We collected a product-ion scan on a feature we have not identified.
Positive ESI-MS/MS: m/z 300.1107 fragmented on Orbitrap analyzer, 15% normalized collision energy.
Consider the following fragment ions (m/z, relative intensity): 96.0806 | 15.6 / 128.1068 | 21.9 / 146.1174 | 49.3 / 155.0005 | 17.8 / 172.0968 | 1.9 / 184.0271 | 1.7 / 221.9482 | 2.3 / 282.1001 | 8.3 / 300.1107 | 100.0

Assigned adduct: [M+H]+. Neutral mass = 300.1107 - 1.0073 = 299.1034 Da.
Of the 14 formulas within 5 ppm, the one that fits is C13H18ClN3O3 (-0.8 ppm, RDBE 6).
How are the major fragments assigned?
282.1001 C13H17ClN3O2+, loss of water (H2O)
155.0005 C6H4ClN2O+, loss of C7H15NO2
146.1174 C7H16NO2+, loss of C6H3ClN2O
128.1068 C7H14NO+, loss of C6H5ClN2O2
96.0806 C6H10N+, loss of C7H9ClN2O3
Confirmed: COCC1(O)CCN(C(=O)Nc2ccc(Cl)cn2)CC1 (C13H18ClN3O3).
